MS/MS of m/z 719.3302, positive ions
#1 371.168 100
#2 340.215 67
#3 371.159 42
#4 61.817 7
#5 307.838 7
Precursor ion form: [2M+Na]+. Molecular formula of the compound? C19H20N6O. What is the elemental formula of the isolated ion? C38H40N12NaO2+. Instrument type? Bruker timsTOF Pro 2. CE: 60 eV. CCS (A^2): 258.4.
